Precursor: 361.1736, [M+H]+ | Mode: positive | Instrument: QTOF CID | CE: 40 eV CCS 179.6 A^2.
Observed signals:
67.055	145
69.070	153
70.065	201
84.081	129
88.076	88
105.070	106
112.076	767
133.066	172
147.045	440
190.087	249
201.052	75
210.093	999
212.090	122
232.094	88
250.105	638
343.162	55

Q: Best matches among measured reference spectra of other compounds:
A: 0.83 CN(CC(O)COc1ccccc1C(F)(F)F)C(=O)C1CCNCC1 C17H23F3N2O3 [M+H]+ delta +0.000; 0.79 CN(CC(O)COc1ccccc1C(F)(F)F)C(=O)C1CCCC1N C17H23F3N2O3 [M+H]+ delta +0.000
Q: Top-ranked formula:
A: C17H23F3N2O3
Q: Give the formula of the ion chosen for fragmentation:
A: C17H24F3N2O3+
Q: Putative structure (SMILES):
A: CN(CC(O)COc1ccccc1C(F)(F)F)C(=O)C1CCC(N)C1
